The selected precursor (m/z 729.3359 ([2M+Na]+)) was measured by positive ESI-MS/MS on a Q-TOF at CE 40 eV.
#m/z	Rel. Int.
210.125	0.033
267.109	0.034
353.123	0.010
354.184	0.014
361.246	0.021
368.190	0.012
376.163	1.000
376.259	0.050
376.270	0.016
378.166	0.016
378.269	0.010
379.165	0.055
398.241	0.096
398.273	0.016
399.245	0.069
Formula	C20H23N3O3
Precursor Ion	C40H46N6NaO6+
Fragments	376.163 C20H23N3NaO3+
Name	5-cyclopropyl-N-[1-(4-methylbenzoyl)piperidin-4-yl]-1,2-oxazole-3-carboxamide
Smiles	Cc1ccc(C(=O)N2CCC(NC(=O)c3cc(C4CC4)on3)CC2)cc1
